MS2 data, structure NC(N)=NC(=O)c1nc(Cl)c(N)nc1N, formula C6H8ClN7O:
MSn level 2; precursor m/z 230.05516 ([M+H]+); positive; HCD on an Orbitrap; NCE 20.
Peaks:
[
mass=60.05555, height=79 CH6N3+
mass=86.03477, height=6 C2H4N3O+
mass=171.00697, height=43 C5H4ClN4O+
mass=188.03340, height=4
mass=189.01735, height=85
mass=213.02866, height=5 C6H6ClN6O+
mass=230.05513, height=100 C6H9ClN7O+
]
